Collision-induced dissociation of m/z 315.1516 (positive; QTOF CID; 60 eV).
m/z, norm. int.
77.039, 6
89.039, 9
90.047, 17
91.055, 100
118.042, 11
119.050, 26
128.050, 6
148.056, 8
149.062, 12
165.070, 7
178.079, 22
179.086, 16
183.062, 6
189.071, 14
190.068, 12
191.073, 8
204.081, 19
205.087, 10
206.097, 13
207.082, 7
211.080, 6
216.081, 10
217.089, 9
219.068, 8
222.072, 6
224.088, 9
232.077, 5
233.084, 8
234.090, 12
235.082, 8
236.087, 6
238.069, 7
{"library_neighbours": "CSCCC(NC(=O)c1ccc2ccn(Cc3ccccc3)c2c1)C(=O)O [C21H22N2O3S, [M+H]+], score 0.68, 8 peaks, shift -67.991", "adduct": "[M+H]+", "candidate_formulas": "C12H21F3N2O4 (-3.2 ppm), C18H19FN2O2 (+4.0 ppm), C10H23FN4O4S (+6.1 ppm), C15H20F6 (-8.3 ppm), C17H27ClOS (-8.9 ppm); 40 CHNOPSFCl formulas within 10 ppm", "formula": "C18H19FN2O2", "groups": "amide, methoxy, secondary amine, benzene ring, aryl fluoride", "smiles": "c12c(ccc(NC(=O)c3ccccc3COC)c1F)CNCC2", "name": "N-(5-fluoro-1,2,3,4-tetrahydroisoquinolin-6-yl)-2-(methoxymethyl)benzamide"}
